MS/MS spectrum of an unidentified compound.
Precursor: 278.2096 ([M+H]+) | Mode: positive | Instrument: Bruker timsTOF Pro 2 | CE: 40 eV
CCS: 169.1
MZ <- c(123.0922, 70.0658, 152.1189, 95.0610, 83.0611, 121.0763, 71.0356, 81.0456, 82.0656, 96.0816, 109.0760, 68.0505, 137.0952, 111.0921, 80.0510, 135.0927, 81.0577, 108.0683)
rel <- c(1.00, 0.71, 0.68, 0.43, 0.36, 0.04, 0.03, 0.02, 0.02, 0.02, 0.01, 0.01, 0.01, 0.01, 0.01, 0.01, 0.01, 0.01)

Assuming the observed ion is [M+H]+, M is 278.2096 - 1.0073 = 277.2023 Da.
Searched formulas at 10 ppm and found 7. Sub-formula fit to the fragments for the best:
C10H24FN7O -1.1 ppm, 36%
C13H23N7 +3.0 ppm, 100%
C17H27NO2 -6.7 ppm, 44%
C10H27N7S -9.2 ppm, 35%
m/z 123.0922 fits C7H11N2+ from C13H23N7 but has no sub-formula in C17H27NO2.
Most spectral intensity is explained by C13H23N7; it sits at +3.0 ppm with RDBE 6.
Breaking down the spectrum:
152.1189 C8H14N3+, loss of C5H10N4
123.0922 C7H11N2+, loss of C6H13N5
121.0763 C7H9N2+, loss of C6H15N5
95.0610 C5H7N2+, loss of C8H17N5
83.0611 C4H7N2+, loss of C9H17N5
70.0658 C4H8N+, loss of C9H16N6
Likely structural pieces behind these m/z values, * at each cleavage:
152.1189 *CNC(C)Cn1cc(C)cn1
123.0922 *C(C)Cn1cc(C)cn1
121.0763 *C(C)Cn1cc(C)cn1
95.0610 *Cn1cc(C)cn1
In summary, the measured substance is CCCCn1nnnc1CNC(C)Cn1cc(C)cn1, of composition C13H23N7.
